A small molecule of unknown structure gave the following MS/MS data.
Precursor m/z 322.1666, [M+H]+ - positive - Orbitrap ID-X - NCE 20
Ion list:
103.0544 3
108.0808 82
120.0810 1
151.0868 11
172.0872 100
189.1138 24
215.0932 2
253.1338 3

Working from [M+H]+: M = 322.1666 - 1.0073 = 321.1593 Da.
Mass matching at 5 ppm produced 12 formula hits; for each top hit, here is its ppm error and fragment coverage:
C18H19N5O +1.1 ppm, 100%
C15H20FN5O2 -2.4 ppm, 100%
C16H24N3O2P -4.0 ppm, 88%
C17H24ClN3O -4.6 ppm, 88%
Rather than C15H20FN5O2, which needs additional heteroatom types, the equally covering C18H19N5O is selected (+1.1 ppm, RDBE 12).
Assigned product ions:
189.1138 C10H13N4+, loss of C8H7NO
172.0872 C10H10N3+, loss of C8H10N2O
151.0868 C8H11N2O+, loss of C10H9N3
108.0808 C7H10N+, loss of C11H10N4O
Rough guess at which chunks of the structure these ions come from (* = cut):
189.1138 *NC(Cn1nccn1)c1ccccc1
172.0872 *C(Cn1nccn1)c1ccccc1
151.0868 *NC(=O)Nc1cccc(C)c1
108.0808 *Nc1cccc(C)c1
Spectrum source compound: Cc1cccc(NC(=O)NC(Cn2nccn2)c2ccccc2)c1, C18H19N5O.
